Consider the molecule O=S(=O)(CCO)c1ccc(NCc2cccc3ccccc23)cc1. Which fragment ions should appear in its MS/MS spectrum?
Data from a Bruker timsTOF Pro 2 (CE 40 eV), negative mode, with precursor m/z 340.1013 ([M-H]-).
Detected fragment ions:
102.0359 : 5, 118.0662 : 3, 120.0450 : 6, 127.0552 : 88, 231.1055 : 100, 246.0933 : 46
247.1005 : 81, 295.0643 : 5
